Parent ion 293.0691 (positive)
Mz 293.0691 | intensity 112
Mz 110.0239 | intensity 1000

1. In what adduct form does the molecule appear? [M+H]+
2. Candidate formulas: C14H13ClN2O3 (+1.2 ppm), C10H11F3N4OS (+4.3 ppm), C7H15F2N2O6P (-6.0 ppm); 61 CHNOPSFCl formulas within 10 ppm
3. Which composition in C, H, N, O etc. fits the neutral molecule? C14H13ClN2O3
4. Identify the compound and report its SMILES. Cc1ocnc1C(=O)N1CC(C)Oc2c(Cl)cccc21
5. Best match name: 8-chloro-2-methyl-4-(5-methyl-1,3-oxazole-4-carbonyl)-3,4-dihydro-2H-1,4-benzoxazine
6. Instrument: Bruker timsTOF Pro 2
7. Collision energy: 20 eV
8. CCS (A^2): 159.1
